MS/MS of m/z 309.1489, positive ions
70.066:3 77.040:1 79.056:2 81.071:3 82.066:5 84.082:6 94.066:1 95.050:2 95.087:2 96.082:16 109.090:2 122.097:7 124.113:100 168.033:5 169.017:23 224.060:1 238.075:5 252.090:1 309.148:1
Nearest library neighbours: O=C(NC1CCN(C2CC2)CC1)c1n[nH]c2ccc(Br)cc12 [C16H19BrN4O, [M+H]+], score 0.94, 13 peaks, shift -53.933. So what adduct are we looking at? [M+H]+. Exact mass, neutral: 308.1404. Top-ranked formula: C15H21ClN4O. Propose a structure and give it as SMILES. O=C(NC1CCN(C2CC2)CC1)c1[nH]nc(C2CC2)c1Cl. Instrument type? Bruker timsTOF Pro 2. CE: 40 eV.
